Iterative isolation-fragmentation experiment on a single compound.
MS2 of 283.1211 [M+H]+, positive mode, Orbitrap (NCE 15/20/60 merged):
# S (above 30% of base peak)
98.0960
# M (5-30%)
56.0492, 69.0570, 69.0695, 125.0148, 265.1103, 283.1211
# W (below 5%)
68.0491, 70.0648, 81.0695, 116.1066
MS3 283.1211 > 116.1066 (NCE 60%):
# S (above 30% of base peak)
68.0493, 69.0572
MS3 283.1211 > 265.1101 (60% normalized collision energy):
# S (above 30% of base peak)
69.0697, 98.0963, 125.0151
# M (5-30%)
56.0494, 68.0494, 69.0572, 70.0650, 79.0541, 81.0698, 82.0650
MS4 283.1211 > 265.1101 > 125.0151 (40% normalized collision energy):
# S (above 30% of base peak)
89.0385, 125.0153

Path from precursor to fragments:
C14H20ClN2O2+ -(C8H6ClNO)-> C6H14NO+
C14H20ClN2O2+ -(H2O)-> C14H18ClN2O+ -(C7H12N2O)-> C7H6Cl+
{"formula": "C14H19ClN2O2", "smiles": "CCC1(O)CCN(C(=O)NCc2cccc(Cl)c2)C1"}
